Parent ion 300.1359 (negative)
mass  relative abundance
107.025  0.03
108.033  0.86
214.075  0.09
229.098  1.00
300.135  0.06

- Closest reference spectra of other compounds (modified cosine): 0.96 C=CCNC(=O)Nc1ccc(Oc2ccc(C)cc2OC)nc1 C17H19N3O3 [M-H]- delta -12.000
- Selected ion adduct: [M-H]-
- Formula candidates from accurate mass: C16H19N3O3 (+1.8 ppm), C14H21F2N3S (+2.5 ppm), C11H20ClN7O (+4.6 ppm), C9H24FN5OS2 (+8.5 ppm), C11H25F2N3S2 (-8.7 ppm); 31 CHNOPSFCl formulas within 10 ppm
- Assigned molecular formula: C16H19N3O3
- Top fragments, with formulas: 229.098 C13H13N2O2-, 214.075 C12H10N2O2-, 108.033 C5H4N2O-
- Top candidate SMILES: CCNC(=O)Nc1ccc(Oc2ccc(C)cc2OC)nc1
- Instrument: Bruker timsTOF Pro 2
- Collision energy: stepped 20/40/60 eV
- CCS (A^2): 181.6
